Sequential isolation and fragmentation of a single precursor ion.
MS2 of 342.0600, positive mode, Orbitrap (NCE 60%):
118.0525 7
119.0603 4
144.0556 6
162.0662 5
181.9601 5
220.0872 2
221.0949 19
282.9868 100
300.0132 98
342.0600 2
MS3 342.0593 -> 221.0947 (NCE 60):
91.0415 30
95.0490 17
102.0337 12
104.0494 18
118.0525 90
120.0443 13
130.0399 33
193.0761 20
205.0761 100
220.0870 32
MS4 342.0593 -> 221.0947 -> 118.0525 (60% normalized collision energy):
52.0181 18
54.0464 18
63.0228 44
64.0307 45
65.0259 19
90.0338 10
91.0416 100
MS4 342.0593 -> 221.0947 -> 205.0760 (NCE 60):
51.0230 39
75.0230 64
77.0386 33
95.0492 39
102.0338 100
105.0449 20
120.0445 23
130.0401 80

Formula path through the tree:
C17H17BrN3+ -(C3H6Br)-> C14H11N3+ -(H2N)-> C14H9N2+
adduct	[M+H]+
formula	C17H16BrN3
smiles	N(c1nc(-c2ccc(Br)cc2)nc2ccccc12)C(C)C
